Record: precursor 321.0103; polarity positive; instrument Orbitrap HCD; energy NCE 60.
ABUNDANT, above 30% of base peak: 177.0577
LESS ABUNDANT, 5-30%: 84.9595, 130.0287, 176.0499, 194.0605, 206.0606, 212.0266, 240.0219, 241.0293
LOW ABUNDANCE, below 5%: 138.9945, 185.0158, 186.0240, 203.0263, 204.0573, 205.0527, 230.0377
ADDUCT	[M+H-H2O]+
FORMULA	C14H11ClN2O4S
RDBE	10
CLASS	Isoindoles and derivatives / Isoindolines
NAME	chlorthalidone
SMILES	NS(=O)(=O)c1cc(C2(O)NC(=O)c3ccccc32)ccc1Cl
